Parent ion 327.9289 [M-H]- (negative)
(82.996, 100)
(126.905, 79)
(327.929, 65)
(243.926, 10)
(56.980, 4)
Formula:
C11H8INOS
Precursor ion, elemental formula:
C11H7INOS-
Which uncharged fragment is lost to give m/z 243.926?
C4H4S
Best-matching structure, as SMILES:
O=C(Nc1ccc(I)cc1)c1cccs1
Instrument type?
Orbitrap ID-X, MSn scans merged into one pseudo-MS2
Energy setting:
stepped or merged NCE 20/30/40/45/60
